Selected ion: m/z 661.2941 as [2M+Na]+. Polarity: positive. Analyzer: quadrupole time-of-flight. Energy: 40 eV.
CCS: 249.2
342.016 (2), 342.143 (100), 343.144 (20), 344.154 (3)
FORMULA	C16H21N3O4
RDBE	8
